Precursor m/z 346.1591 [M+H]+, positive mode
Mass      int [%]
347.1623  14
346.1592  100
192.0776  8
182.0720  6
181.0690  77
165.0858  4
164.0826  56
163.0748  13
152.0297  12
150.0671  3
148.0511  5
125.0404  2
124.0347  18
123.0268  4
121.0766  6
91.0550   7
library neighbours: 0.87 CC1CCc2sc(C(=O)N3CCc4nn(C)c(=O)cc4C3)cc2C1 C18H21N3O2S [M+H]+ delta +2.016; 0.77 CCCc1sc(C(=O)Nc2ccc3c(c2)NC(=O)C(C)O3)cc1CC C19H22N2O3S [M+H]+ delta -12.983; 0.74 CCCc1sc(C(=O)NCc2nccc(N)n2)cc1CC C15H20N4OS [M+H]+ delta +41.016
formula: C18H23N3O2S
precursor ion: C18H24N3O2S+
fragments: 192.0776 C9H10N3O2+, 181.0690 C10H13OS+, 164.0826 C8H10N3O+, 124.0347 C7H8S+, 121.0766 C7H9N2+
groups: amide, thiophene
smiles: CCCc1sc(C(=O)N2CCc3nn(C)c(=O)cc3C2)cc1CC
instrument: Bruker timsTOF Pro 2
collision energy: 20/40/60 eV combined
ccs: 192.1
